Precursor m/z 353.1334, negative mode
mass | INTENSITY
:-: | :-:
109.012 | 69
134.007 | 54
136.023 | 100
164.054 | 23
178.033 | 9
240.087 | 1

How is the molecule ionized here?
[M-H]-
Monoisotopic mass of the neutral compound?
354.1402
Identify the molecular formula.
C20H22N2O2S
Ring/double-bond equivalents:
11
Elucidated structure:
C(CC(=O)NC1CCSc2ccccc21)(NC(C)=O)c1ccccc1
What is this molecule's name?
N-(3,4-dihydro-2H-1-benzothiopyran-4-yl)-3-acetamido-3-phenylpropanamide
MS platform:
Bruker timsTOF Pro 2
Collision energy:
60 eV
Collision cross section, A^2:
185.4
